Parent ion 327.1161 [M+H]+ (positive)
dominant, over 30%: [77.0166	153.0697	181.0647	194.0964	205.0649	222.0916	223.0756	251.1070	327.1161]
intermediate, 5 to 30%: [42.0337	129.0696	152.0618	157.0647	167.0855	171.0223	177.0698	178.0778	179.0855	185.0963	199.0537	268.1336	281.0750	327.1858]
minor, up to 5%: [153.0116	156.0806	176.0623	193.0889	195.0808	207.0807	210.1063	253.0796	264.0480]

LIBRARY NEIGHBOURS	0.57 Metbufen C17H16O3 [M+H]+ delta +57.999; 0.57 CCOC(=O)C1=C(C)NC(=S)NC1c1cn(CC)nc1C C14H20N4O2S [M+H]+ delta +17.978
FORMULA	C18H18N2O2S
GROUPS	ester, benzene ring
SMILES	N1C(=S)NC(c2ccc3ccccc3c2)C(C(=O)OCC)=C1C
INSTRUMENT	Orbitrap ID-X
COLLISION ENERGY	merged NCE 20/30/60
